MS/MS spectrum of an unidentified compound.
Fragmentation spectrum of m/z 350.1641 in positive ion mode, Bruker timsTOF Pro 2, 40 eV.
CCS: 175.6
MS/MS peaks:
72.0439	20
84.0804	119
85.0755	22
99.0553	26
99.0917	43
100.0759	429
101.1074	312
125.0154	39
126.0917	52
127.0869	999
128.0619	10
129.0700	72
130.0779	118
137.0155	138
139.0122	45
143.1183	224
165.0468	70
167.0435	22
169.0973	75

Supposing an [M+H]+ ion, M works out to 350.1641 - 1.0073 = 349.1568 Da.
10 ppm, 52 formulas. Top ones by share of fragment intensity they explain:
C14H25FN3O4P +0.4 ppm, 89%
C18H24ClN3O2 +3.2 ppm, 92%
C17H24N3O3P +3.7 ppm, 92%
Same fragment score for C18H24ClN3O2 and C17H24N3O3P; reported formula C18H24ClN3O2 (error +3.2 ppm, RDBE 8).
Interpreting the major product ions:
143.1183 C7H15N2O+, loss of C11H10ClNO
137.0155 C8H6Cl+, loss of C10H19N3O2
130.0779 C10H10+, loss of C8H15ClN3O2
127.0869 C6H11N2O+, loss of C12H14ClNO
101.1074 C5H13N2+, loss of C13H12ClNO2
100.0759 C5H10NO+, loss of C13H15ClN2O
84.0804 C5H10N+, loss of C13H15ClN2O2
Explained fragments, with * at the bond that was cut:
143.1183 *N1CCCN(C(C)=O)CC1
130.0779 *CC1(c2ccc(*)cc2)CC1
101.1074 *N1CCCN(*)CC1
Pretty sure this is CC(=O)N1CCCN(C(=O)NCC2(c3ccc(Cl)cc3)CC2)CC1 - formula checks out as C18H24ClN3O2.
